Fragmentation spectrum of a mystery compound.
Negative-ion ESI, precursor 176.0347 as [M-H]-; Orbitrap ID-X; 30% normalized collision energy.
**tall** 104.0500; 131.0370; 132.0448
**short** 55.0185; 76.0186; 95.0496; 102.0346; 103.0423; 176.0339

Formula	C9H7NO3
Groups	carboxylic acid; furan
Smiles	O=C(O)c1ccc(-c2ccco2)[nH]1
